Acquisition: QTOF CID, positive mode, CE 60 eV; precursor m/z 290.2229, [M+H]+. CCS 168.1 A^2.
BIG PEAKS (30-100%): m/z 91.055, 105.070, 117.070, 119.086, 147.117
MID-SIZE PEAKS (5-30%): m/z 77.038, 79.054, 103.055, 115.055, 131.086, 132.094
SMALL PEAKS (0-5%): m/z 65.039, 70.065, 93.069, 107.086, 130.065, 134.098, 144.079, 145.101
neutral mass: 289.2154
fragments: 119.086 C9H11+; 105.070 C8H9+; 91.055 C7H7+
diagnostic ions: 91.055 = benzyl/tropylium, 77.038 = phenyl
formula: C17H27N3O
rdbe: 6
groups: tertiary amine; urea; benzene ring
smiles: CC(C)c1ccc(CCN2CCCN(C(N)=O)CC2)cc1
